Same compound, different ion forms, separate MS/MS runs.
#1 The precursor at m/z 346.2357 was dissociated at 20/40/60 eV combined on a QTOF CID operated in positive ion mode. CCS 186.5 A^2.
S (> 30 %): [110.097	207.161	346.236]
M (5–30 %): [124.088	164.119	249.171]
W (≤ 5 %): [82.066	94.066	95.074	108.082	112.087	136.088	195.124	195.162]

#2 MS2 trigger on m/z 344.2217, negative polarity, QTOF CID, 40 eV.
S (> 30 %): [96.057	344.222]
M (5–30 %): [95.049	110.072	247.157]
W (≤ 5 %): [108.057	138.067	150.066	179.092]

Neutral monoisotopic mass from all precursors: 345.2284 from 346.2357 as [M+H]+; 345.2290 from 344.2217 as [M-H]-.
- What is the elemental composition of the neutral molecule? C17H27N7O
- Label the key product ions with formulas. from the [M-H]- precursor, 247.157 C13H19N4O-, 150.066 C7H8N3O-, 110.072 C5H8N3-, 96.057 C4H6N3-, 95.049 C6H7O-
- Candidate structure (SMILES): Cc1cc(NC(=O)CN2CCCC(Cn3nc(C)nc3C)C2)n(C)n1
